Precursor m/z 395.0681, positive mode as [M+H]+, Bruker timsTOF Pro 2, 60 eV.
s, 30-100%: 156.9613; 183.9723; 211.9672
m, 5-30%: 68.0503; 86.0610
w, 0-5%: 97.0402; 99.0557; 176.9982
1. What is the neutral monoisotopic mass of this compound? 394.0599
2. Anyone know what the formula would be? C17H16Cl2N4O3
3. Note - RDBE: 11
4. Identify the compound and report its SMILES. CCc1nnc(C2CC(O)CN2C(=O)c2[nH]c3ccc(Cl)cc3c2Cl)o1
